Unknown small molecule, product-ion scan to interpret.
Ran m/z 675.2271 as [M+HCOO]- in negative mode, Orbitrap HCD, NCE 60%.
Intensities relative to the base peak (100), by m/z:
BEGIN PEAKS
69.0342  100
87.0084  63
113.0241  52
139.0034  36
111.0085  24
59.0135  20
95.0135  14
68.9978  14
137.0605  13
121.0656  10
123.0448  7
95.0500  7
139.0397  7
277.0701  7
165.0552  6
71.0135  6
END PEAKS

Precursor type [M+HCOO]-; M(neutral) = 675.2271 - 44.9982 = 630.2289 Da.
Searched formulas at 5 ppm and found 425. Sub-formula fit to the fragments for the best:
C32H40ClF4O4P 0.0 ppm, 100%
C31H42Cl2F6S +0.1 ppm, 100%
C34H32F2N4O6 -0.1 ppm, 100%
C33H40Cl2F4O3 -0.3 ppm, 100%
C32H38O13 -3.7 ppm, 98%
Tied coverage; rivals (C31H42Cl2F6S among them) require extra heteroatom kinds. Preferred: C32H38O13, -3.7 ppm, RDBE 14.
Key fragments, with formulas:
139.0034 C6H3O4-, loss of C27H36O11
137.0605 C8H9O2-, loss of C25H30O13
113.0241 C5H5O3-, loss of C28H34O12; hexuronic-acid or hexose ring fragment
111.0085 C5H3O3-, loss of C28H36O12
95.0135 C5H3O2-, loss of C28H36O13
87.0084 C3H3O3-, loss of C30H36O12
69.0342 C4H5O-, loss of C29H34O14
68.9978 C3HO2-, loss of C30H38O13
59.0135 C2H3O2-, loss of C31H36O13; acetate or sugar cross-ring ion
Result: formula C32H38O13, SMILES CC=C1C(OC2OC(CO)C(O)C(O)C2O)OC=C(C(=O)OCCc2ccc(O)cc2)C1CC(=O)OCCc1ccc(O)cc1
Classify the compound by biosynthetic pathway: Terpenoids / Monoterpenoids / Secoiridoid monoterpenoids
